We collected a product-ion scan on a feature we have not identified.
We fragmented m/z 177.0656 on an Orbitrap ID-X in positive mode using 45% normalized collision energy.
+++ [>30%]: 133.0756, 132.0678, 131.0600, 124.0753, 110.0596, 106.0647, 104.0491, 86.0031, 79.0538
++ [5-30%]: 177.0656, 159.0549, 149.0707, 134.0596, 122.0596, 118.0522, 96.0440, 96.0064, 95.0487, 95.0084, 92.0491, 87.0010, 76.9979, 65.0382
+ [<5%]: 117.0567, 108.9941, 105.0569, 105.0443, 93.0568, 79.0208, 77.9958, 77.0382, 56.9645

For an [M+H]+ ion, the uncharged species has mass 177.0656 - 1.0073 = 176.0583 Da.
2 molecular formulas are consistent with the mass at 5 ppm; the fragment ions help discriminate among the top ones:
C9H8N2O2 -1.4 ppm, 75%
C4H9ClN6 +3.4 ppm, 0%
Annotation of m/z 131.0600 as C8H7N2+ requires C9H8N2O2; C4H9ClN6 cannot supply it.
C9H8N2O2 is favoured by the fragmentation data (-1.4 ppm; RDBE 7).
Reading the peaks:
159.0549 C9H7N2O+, loss of water (H2O)
133.0756 C8H9N2+, loss of carbon dioxide (CO2)
132.0678 C8H8N2+, loss of CHO2
131.0600 C8H7N2+, loss of formic acid (or H2O + CO) (CH2O2)
118.0522 C7H6N2+, loss of C2H3O2
Observed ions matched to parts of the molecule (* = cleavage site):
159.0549 *C(=O)c1cnn2cccc(C)c12
133.0756 *c1cnn2cccc(C)c12
132.0678 *c1cnn2cccc(C)c12
131.0600 *c1cnn2cccc(C)c12
These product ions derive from c1ccn2ncc(C(=O)O)c2c1C, molecular formula C9H8N2O2.
